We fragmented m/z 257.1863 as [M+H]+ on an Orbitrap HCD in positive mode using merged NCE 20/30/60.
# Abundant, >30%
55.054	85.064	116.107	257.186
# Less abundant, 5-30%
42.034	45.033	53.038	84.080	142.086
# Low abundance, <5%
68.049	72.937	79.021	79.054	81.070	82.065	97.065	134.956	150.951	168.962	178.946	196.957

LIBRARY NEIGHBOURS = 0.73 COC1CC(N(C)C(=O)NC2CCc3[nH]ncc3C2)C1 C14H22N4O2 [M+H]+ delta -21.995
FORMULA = C13H24N2O3
FRAGMENTS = 142.086 C7H12NO2+, 116.107 C6H14NO+, 85.064 C5H9O+, 84.080 C5H10N+, 55.054 C4H7+
GROUPS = methoxy, urea
SMILES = COC1CC(N(C)C(=O)NCC2CCCOC2)C1
